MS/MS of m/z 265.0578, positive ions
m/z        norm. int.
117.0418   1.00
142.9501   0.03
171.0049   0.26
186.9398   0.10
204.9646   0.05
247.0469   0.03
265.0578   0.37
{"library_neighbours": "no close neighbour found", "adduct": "[M+Na]+", "formula": "C13H10N2O3", "precursor_ion": "C13H10N2NaO3+", "fragments": "247.0469 C13H8N2NaO2+; 171.0049 C8H4NaO3+; 117.0418 C5H6N2Na+", "name": "2-[(pyridin-2-yl)carbamoyl]benzoic acid", "smiles": "O=C(O)c1ccccc1C(=O)Nc1ccccn1", "instrument": "Orbitrap ID-X", "collision_energy": "NCE 15"}
